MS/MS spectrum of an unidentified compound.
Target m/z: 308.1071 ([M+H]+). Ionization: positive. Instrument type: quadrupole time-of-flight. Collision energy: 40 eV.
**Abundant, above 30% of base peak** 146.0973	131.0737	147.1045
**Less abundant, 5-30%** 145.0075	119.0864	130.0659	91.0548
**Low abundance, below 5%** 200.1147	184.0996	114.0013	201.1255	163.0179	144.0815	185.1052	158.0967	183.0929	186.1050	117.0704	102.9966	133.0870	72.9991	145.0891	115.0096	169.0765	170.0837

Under [M+H]+, neutral M equals 308.1071 - 1.0073 = 307.0998 Da.
Candidates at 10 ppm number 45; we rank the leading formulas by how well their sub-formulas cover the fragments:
C14H17N3O3S +2.5 ppm, 100%
C8H18N7O2PS +5.8 ppm, 99%
C10H16F2N5O2P -3.7 ppm, 98%
C12H11F2N7O +1.7 ppm, 95%
C15H18NO4P +8.1 ppm, 95%
Fragment-based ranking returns C14H17N3O3S; error = +2.5 ppm, RDBE = 8.
Fragment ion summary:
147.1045 C10H13N+, loss of C4H5N2O3S
146.0973 C10H12N+, loss of C4H6N2O3S
145.0075 C4H5N2O2S+, loss of C10H13NO
131.0737 C9H9N+, loss of C5H9N2O3S
130.0659 C9H8N+, loss of C5H10N2O3S
119.0864 C9H11+, loss of C5H7N3O3S
91.0548 C7H7+, loss of C7H11N3O3S; benzyl/tropylium
Substructure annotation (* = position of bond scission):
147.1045 *N1CCc2cc(C)c(C)cc21
146.0973 *N1CCc2cc(C)c(C)cc21
119.0864 *Cc1cc(C)c(C)cc1*
Answer: C14H17N3O3S, c12cc(C)c(C)cc1N(S(=O)(=O)c1c(N)noc1C)CC2
